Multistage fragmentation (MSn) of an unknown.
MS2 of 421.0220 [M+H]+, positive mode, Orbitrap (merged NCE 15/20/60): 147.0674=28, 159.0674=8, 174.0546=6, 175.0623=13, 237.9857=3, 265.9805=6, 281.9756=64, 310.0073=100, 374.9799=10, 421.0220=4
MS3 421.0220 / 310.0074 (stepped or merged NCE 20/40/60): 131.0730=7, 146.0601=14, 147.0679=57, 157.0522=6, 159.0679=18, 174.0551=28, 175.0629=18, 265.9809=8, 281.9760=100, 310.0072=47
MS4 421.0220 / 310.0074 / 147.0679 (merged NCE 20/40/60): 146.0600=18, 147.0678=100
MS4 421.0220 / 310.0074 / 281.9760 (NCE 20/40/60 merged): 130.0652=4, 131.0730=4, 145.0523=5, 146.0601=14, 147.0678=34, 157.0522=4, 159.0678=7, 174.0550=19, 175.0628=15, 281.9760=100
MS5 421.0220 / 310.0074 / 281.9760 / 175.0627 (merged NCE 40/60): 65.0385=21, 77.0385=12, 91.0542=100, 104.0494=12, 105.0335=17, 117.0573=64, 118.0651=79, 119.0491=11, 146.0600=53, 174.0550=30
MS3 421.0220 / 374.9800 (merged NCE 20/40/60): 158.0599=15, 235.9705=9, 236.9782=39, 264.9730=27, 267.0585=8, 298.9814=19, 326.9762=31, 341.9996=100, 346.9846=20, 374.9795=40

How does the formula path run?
C18H18BrN2O3S+, minus C5H5NS gives C13H13BrNO3+, minus C2H4 gives C11H9BrNO3+
C18H18BrN2O3S+, minus C2H6O gives C16H12BrN2O2S+
- Determine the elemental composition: C18H17BrN2O3S
- Putative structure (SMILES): CCOC(=O)c1c(CSc2ccccn2)n(C)c2cc(Br)c(O)cc12
